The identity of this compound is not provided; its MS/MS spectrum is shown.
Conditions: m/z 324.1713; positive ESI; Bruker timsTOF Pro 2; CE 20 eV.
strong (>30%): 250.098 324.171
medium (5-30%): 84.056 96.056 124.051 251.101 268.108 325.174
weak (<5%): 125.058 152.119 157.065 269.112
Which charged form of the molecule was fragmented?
[M+H]+
Neutral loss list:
C4H8 (butene) to 268.108
Molecular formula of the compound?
C19H21N3O2
Structural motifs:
amide, benzene ring, pyrazole
Write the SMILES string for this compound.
CC(C)Cn1nccc1NC(=O)COc1ccc2ccccc2c1
